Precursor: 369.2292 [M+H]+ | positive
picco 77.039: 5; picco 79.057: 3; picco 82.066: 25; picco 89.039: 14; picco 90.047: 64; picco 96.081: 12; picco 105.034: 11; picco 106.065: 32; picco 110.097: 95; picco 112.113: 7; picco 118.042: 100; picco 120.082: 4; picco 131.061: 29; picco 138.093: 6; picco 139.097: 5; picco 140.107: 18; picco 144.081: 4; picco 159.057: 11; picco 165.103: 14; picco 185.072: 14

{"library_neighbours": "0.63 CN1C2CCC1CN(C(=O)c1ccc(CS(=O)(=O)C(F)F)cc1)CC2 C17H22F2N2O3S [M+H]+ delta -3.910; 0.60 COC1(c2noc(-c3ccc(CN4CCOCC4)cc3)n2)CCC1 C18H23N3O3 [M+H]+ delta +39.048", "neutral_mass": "368.2212", "candidate_formulas": "C21H28N4O2 (+1.9 ppm), C14H33N4O5P (+8.3 ppm), C26H28N2 (-9.0 ppm), C17H24N10 (+9.2 ppm); 41 CHNOPSFCl formulas within 10 ppm", "formula": "C21H28N4O2", "smiles": "c1cc(-c2nc(C3CN4CCCCC4CO3)no2)ccc1CN1CCCC1", "name": "3-{octahydropyrido[2,1-c][1,4]oxazin-3-yl}-5-{4-[(pyrrolidin-1-yl)methyl]phenyl}-1,2,4-oxadiazole", "instrument": "Bruker timsTOF Pro 2", "collision_energy": "60 eV", "ccs": "209.1"}
